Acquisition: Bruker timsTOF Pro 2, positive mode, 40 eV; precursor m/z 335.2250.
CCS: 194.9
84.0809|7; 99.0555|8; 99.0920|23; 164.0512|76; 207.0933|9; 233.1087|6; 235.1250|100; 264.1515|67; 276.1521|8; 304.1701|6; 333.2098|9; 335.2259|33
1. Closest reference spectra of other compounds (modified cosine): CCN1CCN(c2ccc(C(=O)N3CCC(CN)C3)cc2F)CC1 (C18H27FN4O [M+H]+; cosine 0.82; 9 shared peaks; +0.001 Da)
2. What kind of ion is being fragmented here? [M+H]+
3. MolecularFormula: C18H27FN4O
4. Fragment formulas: 264.1515 C14H19FN3O+, 235.1250 C13H16FN2O+, 207.0933 C11H12FN2O+, 164.0512 C9H7FNO+, 99.0920 C5H11N2+
5. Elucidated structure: CCN1CCN(c2ccc(C(=O)N3CCC(N)CC3)cc2F)CC1
6. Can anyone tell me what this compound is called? 1-[4-(4-ethylpiperazin-1-yl)-3-fluorobenzoyl]piperidin-4-amine
